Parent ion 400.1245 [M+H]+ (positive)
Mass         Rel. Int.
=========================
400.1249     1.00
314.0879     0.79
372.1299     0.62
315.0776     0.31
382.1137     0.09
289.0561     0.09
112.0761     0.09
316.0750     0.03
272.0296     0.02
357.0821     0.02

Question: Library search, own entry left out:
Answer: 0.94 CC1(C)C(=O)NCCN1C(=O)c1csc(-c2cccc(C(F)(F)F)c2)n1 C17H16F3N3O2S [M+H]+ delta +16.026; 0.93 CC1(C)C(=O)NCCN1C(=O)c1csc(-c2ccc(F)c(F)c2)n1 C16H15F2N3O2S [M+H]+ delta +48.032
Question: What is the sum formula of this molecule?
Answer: C19H18FN5O2S
Question: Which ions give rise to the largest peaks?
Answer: 382.1137 C19H17FN5OS+; 372.1299 C18H19FN5OS+; 314.0879 C15H13FN5S+
Question: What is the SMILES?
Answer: CC1(C)C(=O)NCCN1C(=O)c1nc(-c2cccs2)n(-c2ccc(F)cc2)n1
Question: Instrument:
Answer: Bruker timsTOF Pro 2
Question: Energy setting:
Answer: 20 eV
Question: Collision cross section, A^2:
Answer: 198.0
